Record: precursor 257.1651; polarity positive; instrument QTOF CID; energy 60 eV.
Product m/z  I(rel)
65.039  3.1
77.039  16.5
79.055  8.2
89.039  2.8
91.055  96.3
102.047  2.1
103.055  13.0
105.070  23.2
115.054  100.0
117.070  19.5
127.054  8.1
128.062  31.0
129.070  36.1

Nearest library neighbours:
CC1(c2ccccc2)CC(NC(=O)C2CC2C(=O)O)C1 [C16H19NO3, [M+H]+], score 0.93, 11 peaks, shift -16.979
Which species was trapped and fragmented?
[M+H]+
MolecularFormula:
C16H20N2O
Annotation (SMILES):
Cc1cc(CNC2CC(C)(c3ccccc3)C2)on1
